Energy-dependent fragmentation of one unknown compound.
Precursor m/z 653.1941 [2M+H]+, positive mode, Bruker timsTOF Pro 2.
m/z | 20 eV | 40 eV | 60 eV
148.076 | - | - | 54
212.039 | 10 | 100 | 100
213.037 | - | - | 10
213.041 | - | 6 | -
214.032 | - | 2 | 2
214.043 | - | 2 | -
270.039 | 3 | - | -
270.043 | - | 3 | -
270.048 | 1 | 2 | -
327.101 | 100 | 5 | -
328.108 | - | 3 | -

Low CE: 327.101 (C14H19N2O5S+) most intense. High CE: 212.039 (C9H10NO3S+) most intense.
Proposed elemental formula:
C14H18N2O5S
Any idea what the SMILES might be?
C=CCNC(=O)COC(=O)c1ccc(S(=O)(=O)N(C)C)cc1
